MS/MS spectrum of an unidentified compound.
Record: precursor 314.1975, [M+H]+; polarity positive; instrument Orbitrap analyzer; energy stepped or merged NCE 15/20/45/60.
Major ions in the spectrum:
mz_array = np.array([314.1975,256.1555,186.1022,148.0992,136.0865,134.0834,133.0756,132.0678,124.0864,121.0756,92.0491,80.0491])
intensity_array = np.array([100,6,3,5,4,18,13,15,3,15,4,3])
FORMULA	C17H23N5O
SMILES	Cc1cnc(NCc2ccnc(N3CCOC(C)C3)c2)nc1C
